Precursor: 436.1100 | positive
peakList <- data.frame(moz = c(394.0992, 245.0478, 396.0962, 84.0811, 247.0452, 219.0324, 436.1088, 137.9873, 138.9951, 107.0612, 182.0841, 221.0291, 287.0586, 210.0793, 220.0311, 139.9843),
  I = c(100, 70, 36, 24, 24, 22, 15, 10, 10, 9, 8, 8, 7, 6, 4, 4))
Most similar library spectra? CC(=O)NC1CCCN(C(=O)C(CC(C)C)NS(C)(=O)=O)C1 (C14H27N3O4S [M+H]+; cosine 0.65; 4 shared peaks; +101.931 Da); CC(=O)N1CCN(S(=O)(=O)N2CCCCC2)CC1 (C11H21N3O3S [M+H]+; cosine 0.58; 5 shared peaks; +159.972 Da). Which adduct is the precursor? [M+H]+. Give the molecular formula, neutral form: C20H22ClN3O4S. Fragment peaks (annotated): 394.0992 C18H21ClN3O3S+, 287.0586 C15H12ClN2O2+, 245.0478 C13H10ClN2O+, 138.9951 C7H4ClO+, 107.0612 C6H7N2+, 84.0811 C5H10N+. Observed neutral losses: C2H2O (ketene) to 394.0992. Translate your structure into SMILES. CC(=O)Nc1ccc(NC(=O)c2cc(S(=O)(=O)N3CCCCC3)ccc2Cl)cc1. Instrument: Bruker timsTOF Pro 2. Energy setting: stepped 20/40/60 eV. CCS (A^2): 198.2.
